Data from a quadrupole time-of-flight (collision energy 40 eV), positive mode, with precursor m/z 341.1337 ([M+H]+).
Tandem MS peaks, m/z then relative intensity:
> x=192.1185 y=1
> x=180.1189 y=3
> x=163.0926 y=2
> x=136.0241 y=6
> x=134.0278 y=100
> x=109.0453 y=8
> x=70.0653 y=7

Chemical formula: C16H21FN2O3S. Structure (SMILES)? O=C(CN1CCCS1(=O)=O)N1CCCC1Cc1cccc(F)c1.
